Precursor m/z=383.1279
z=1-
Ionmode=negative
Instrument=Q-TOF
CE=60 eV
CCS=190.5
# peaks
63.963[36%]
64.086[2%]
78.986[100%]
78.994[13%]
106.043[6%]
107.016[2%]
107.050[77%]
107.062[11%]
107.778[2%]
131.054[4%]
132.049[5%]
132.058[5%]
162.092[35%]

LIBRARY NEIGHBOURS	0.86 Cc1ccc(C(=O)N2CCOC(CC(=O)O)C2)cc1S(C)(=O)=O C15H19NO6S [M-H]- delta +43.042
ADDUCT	[M+HCOO]-
NEUTRAL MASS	338.1300
CANDIDATE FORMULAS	C16H22N2O4S (-1.0 ppm), C10H23N6O3PS (+2.1 ppm), C16H28ClFS2 (-2.4 ppm), C18H23ClO4 (+3.6 ppm), C13H20F6O3 (-5.8 ppm); 68 CHNOPSFCl formulas within 10 ppm
FORMULA	C16H22N2O4S
FRAGMENTS	162.092 C10H12NO-, 132.058 C9H8O-, 132.049 C5H10NOS-, 107.062 C6H7N2-, 107.050 C7H7O-, 106.043 C7H6O-, 78.986 CH3O2S-, 63.963 O2S-
GROUPS	sulfone, urea, benzene ring, pyrrolidine
SMILES	Cc1cccc2c1OCCC2NC(=O)N1CCC(S(C)(=O)=O)C1
